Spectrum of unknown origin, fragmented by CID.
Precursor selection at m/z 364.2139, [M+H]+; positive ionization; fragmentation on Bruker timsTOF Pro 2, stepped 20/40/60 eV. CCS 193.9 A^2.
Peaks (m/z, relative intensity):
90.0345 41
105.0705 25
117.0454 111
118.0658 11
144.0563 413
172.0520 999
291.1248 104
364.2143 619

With [M+H]+ as the ion type, we get M = 364.2139 - 1.0073 = 363.2066.
10 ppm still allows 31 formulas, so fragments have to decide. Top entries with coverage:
C18H26FN5O2 -1.2 ppm, 94%
C21H25N5O +2.0 ppm, 100%
C19H30N3O2P -2.6 ppm, 100%
C20H29NO5 +5.6 ppm, 94%
Coverage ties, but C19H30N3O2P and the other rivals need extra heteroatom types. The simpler C21H25N5O is right (+2.0 ppm; RDBE 12).
Main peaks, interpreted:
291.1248 C17H15N4O+, loss of C4H11N
172.0520 C9H6N3O+, loss of C12H20N2
144.0563 C8H6N3+, loss of C13H20N2O
90.0345 C6H4N+, loss of C15H22N4O
Rough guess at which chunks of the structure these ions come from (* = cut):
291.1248 *Cc1ccccc1CNC(=O)c1ccc(-c2ncn[nH]2)cc1
172.0520 *C(=O)c1ccc(-c2ncn[nH]2)cc1
144.0563 *c1ccc(-c2ncn[nH]2)cc1
The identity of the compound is CC(C)N(C)Cc1ccccc1CNC(=O)c1ccc(-c2ncn[nH]2)cc1, formula C21H25N5O.
